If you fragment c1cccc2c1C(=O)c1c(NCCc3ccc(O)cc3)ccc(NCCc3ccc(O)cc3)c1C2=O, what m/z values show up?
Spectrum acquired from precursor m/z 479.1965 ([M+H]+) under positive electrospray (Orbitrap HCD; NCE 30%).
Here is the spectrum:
>30%: 121.0647. 5-30%: 239.0826 359.1381.
